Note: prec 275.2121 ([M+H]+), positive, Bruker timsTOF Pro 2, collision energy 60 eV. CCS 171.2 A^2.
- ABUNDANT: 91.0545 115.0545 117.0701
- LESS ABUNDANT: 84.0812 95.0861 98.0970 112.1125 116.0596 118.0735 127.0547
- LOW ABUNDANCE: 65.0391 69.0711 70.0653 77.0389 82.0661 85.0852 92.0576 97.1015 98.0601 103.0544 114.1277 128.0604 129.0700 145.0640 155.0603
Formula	C17H26N2O
Smiles	CC1CCCN(C(=O)CCC(N)c2ccccc2)C1C
